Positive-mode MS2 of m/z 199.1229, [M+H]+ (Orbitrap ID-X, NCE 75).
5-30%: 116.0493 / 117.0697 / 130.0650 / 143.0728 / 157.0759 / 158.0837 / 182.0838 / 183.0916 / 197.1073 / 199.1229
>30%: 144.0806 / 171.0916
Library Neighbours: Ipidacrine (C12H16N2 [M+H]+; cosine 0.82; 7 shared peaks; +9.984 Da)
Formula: C13H14N2
Class: Benzoquinolines
Smiles: Nc1c2c(nc3ccccc13)CCCC2
Name: Tacrine
